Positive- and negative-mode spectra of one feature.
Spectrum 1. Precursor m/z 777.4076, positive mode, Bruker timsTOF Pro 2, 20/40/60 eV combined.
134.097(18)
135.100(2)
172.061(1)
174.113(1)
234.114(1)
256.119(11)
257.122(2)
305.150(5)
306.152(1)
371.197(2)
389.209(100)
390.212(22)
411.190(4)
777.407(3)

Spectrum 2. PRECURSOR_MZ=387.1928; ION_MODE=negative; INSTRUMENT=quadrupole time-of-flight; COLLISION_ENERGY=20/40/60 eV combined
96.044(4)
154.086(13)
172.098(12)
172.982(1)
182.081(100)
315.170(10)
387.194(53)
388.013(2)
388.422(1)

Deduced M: 388.2002 from 777.4076 as [2M+H]+, 388.2001 from 387.1928 as [M-H]-.
- Anyone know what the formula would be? C21H28N2O5
- Assigned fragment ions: from the [M-H]- precursor, 315.170 C18H23N2O3-; 182.081 C9H12NO3-; 172.098 C8H14NO3-; 154.086 C8H12NO2-; 96.044 C5H6NO-
- Proposed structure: Cc1cccc(N2CC(C(=O)N(CCC(=O)O)C3CCOCC3)CC2=O)c1C
